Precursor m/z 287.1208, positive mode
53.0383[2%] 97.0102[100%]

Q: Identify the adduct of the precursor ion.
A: [M+H]+
Q: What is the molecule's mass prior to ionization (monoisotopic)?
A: 286.1140
Q: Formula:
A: C16H18N2OS
Q: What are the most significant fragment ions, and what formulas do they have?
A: 97.0102 C5H5S+
Q: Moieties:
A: tertiary amine, pyridine, piperidine, thiophene
Q: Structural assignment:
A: O=c1cccc2n1CC1CC2CN(Cc2cccs2)C1
Q: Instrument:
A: Orbitrap ID-X
Q: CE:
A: 60% (normalized)
